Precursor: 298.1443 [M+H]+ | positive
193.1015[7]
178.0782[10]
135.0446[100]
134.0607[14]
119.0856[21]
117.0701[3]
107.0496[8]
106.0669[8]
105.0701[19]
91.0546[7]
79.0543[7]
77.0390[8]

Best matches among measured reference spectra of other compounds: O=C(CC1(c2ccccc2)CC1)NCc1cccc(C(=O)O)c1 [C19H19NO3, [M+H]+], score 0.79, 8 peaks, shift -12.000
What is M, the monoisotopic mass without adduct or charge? 297.1365
Write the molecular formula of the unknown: C18H19NO3
Note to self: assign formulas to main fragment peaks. 135.0446 C8H7O2+, 134.0607 C8H8NO+, 119.0856 C9H11+, 107.0496 C7H7O+, 105.0701 C8H9+
Please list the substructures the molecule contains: carboxylic acid; amide; benzene ring
Compound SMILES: c1ccc(CCC(=O)NCc2cccc(C(=O)O)c2)cc1C
Instrument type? Bruker timsTOF Pro 2
Energy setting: 40 eV
CCS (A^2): 173.0
